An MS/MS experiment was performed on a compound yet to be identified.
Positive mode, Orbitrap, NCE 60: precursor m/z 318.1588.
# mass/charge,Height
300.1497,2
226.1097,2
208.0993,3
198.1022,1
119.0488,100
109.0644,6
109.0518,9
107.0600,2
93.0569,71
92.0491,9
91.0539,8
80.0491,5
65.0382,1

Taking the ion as [M+H]+, the neutral mass is 318.1588 - 1.0073 = 317.1515 Da.
At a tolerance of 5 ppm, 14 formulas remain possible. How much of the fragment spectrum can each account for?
C12H23N5O3S -2.0 ppm, 100%
C10H17F2N9O -2.8 ppm, 100%
C20H19N3O -4.1 ppm, 100%
Candidate C20H19N3O preferred (-4.1 ppm, RDBE 13); candidates such as C12H23N5O3S achieve the same coverage only with more heteroatom kinds.
The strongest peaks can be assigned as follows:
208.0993 C14H12N2+, loss of C6H8NO
119.0488 C8H7O+, loss of C12H13N3
93.0569 C6H7N+, loss of C14H13N2O
92.0491 C6H6N+, loss of C14H14N2O
91.0539 C7H7+, loss of C13H13N3O
80.0491 C5H6N+, loss of C15H14N2O
Here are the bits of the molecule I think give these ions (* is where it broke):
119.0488 *C(=O)c1cccc(C)c1
93.0569 *Cc1cccnc1
92.0491 *Cc1cccnc1
91.0539 *c1cccc(C)c1
What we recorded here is 3-Methyl-N-(4-((pyridin-3-ylmethyl)amino)phenyl)benzamide, with formula C20H19N3O and SMILES Cc1cccc(C(=O)Nc2ccc(NCc3cccnc3)cc2)c1.
